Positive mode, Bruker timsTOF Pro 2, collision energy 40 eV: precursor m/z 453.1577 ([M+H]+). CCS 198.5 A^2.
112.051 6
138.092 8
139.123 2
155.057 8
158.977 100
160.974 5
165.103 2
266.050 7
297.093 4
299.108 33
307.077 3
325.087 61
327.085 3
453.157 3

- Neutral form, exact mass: 452.1494
- Neutral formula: C20H26Cl2N6O2
- Putative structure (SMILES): Cn1c(CNC(=O)N2CCCC3(CCN(Cc4ccc(Cl)c(Cl)c4)C3)C2)n[nH]c1=O
